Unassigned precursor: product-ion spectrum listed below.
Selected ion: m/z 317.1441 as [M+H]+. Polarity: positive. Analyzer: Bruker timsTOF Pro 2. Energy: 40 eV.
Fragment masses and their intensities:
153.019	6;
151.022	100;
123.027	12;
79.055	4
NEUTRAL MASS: 316.1358
PRECURSOR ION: C16H21N4OS+
FRAGMENTS: 151.022 C8H7OS+; 123.027 C7H7S+; 79.055 C6H7+
FORMULA: C16H20N4OS
SMILES: CSc1ccc(C(=O)N2CCN(c3nccn3C)CC2)cc1
